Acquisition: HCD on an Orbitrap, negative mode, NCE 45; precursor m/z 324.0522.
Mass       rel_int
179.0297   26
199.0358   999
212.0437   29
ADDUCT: [M-H]-
CANDIDATE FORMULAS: C10H17ClN3O5P (+0.1 ppm), C15H11ClF3N3 (+0.4 ppm), C14H12FNO7 (-0.9 ppm), C9H15N3O8S (+4.6 ppm); 37 CHNOPSFCl formulas within 5 ppm
FORMULA: C15H11ClF3N3
CLASS: Benzimidazoles
SMILES: Nc1nc2cc(C(F)(F)F)ccc2n1Cc1ccc(Cl)cc1
